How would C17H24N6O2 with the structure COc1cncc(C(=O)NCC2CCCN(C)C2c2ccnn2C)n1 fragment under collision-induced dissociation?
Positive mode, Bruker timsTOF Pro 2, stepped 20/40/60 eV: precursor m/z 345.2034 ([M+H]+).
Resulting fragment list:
95.0630 [17] = C5H7N2+
109.0405 [34] = C5H5N2O+
110.0974 [63] = C7H12N+
133.0774 [7] = C8H9N2+
135.0926 [11] = C8H11N2+
149.1083 [14] = C9H13N2+
161.1084 [24] = C10H13N2+
180.1507 [11] = C10H18N3+
192.1504 [32] = C11H18N3+
263.1509 [9] = C13H19N4O2+
314.1621 [100] = C16H20N5O2+
345.2043 [71] = C17H25N6O2+
Ion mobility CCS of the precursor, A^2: 186.5
